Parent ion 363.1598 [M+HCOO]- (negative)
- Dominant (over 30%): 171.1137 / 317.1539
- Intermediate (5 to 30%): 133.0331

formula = C14H26N2O4S
fragments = 317.1539 C14H25N2O4S-, 171.1137 C8H15N2O2-, 133.0331 C5H9O2S-
smiles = O=C(NCC1CCCCS1(=O)=O)N1CCCCC1CCO
instrument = Bruker timsTOF Pro 2
collision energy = stepped 20/40/60 eV
ccs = 193.6
